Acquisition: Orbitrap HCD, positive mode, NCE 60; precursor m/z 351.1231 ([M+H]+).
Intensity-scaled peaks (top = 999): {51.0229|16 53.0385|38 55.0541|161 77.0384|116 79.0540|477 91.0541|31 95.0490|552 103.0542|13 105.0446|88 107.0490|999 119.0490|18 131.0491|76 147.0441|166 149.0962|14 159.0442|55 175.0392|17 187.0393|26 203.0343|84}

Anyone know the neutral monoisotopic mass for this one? 350.1154
Formulas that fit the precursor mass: C21H18O5 (+1.1 ppm), C9H25Cl2N6O2P (+1.3 ppm), C18H19FO6 (-2.1 ppm), C11H16F2N6O5 (+2.3 ppm), C16H19ClF4N2 (-4.2 ppm); 48 CHNOPSFCl formulas within 5 ppm
Give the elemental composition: C21H18O5
Write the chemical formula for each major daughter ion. 203.0343 C11H7O4+, 159.0442 C10H7O2+, 107.0490 C7H7O+, 95.0490 C6H7O+, 79.0540 C6H7+, 77.0384 C6H5+, 55.0541 C4H7+, 53.0385 C4H5+
Which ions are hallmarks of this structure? 77.0384 = phenyl
Which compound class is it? Phenylpropanoids and polyketides > Coumarins and derivatives > Furanocoumarins
SMILES: O=c1ccc2c(OCCCCOc3ccccc3)c3ccoc3cc2o1
Chemical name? 5-(4-Phenoxybutoxy)psoralen
